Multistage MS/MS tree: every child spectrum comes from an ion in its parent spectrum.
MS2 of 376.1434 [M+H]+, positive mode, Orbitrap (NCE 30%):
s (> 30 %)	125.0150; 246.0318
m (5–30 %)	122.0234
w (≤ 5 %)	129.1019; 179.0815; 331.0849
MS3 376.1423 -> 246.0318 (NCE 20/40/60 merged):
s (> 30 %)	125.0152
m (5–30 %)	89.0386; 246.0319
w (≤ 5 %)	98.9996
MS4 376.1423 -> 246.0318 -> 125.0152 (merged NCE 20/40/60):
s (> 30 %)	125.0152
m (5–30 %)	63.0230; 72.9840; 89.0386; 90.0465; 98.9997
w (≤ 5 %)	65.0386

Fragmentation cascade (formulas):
C19H23ClN3O3+ -(C6H14N2O)-> C13H9ClNO2+ -(C6H3NO2)-> C7H6Cl+
Q: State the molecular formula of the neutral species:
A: C19H22ClN3O3
Q: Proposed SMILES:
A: CCN(CC(=O)N(C)C)C(=O)c1ccc(=O)n(Cc2ccccc2Cl)c1
